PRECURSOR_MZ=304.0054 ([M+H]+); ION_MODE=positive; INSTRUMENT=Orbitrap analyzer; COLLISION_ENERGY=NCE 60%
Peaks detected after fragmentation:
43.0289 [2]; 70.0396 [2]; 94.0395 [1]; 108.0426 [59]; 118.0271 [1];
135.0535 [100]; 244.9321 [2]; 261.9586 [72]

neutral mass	302.9981
precursor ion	C8H11IN5+
fragments	261.9586 C5H5IN5+, 135.0535 C5H5N5+
neutral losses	C3H6 (propene) to 261.9586
formula	C8H10IN5
rdbe	6
groups	aniline nitrogen, pyrazole, pyrimidine
smiles	CC(C)n1nc(I)c2c(N)ncnc21
